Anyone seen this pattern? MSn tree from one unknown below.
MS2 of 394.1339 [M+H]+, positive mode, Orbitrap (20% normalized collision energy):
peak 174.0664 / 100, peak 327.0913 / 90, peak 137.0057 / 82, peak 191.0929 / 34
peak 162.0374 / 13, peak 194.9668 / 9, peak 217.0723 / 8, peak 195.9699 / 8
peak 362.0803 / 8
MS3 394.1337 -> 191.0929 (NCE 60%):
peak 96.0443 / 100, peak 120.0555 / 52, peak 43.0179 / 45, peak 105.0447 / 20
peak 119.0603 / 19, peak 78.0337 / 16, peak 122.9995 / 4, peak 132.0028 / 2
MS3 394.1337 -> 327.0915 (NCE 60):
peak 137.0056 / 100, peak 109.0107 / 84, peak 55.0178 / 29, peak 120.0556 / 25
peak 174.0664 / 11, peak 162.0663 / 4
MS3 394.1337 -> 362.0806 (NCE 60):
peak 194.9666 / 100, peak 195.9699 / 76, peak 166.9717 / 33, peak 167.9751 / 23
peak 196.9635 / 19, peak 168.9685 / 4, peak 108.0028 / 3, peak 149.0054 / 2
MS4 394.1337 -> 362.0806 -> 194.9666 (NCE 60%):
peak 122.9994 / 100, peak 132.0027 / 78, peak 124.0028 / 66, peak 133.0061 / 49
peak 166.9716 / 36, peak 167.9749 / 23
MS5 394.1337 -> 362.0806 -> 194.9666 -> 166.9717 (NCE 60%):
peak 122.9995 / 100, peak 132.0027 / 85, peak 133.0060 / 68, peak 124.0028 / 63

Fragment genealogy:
C20H20N5O2S+ -(C11H9NOS)-> C9H11N4O+
C20H20N5O2S+ -(C4H5N)-> C16H15N4O2S+
C20H20N5O2S+ -(CH6N)-> C19H14N4O2S+
1. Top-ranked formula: C20H19N5O2S
2. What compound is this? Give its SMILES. O=C(CC(c1ccsc1)n1cccc1)NCCc1nc(-c2ccccn2)no1
